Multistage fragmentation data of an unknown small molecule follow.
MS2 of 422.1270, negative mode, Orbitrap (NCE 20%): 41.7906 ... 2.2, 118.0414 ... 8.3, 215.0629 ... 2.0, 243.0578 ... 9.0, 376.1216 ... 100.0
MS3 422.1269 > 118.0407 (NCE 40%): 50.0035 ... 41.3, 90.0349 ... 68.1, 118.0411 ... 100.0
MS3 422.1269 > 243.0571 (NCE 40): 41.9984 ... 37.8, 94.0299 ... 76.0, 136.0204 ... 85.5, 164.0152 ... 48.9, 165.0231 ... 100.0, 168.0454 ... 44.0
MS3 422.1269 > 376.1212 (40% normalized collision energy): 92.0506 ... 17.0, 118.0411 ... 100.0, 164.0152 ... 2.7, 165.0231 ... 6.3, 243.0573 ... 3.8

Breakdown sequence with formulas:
C21H17FN5O4- -(C15H13FN2O4)-> C6H4N3-
C21H17FN5O4- -(C8H9N3O2)-> C13H8FN2O2-
C21H17FN5O4- -(CH2O2)-> C20H15FN5O2-
- Give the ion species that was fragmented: [M+HCOO]-
- Elemental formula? C20H16FN5O2
- Structural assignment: c1ccc(Oc2ccc(CNC(=O)Cn3nnc4ccccc43)cc2F)cn1
